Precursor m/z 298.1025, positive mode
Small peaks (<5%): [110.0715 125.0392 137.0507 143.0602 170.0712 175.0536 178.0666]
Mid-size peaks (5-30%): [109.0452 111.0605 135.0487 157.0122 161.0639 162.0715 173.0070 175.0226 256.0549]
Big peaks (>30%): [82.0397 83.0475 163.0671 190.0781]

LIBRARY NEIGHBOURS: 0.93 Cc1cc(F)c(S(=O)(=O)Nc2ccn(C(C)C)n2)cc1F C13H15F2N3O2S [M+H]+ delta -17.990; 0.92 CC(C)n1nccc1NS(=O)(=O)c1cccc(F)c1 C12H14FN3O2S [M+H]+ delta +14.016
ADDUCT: [M+H]+
FORMULA: C13H16FN3O2S
PRECURSOR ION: C13H17FN3O2S+
FRAGMENTS: 175.0226 C7H8FO2S+; 173.0070 C7H6FO2S+; 157.0122 C7H6FOS+; 109.0452 C7H6F+; 82.0397 C3H4N3+
SMILES: c1(F)ccc(C)cc1S(=O)(=O)Nc1ccnn1C(C)C
INSTRUMENT: Bruker timsTOF Pro 2
COLLISION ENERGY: 40 eV
CCS: 165.3
